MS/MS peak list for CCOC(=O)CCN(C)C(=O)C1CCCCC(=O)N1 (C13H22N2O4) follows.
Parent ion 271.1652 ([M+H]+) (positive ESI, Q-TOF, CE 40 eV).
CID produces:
High, 30-100% at m/z 67.0549,84.0813,95.0497,112.0761.
Mid, 5-30% at m/z 69.0705,89.0600,94.0653,132.1021.
Collision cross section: 164.7
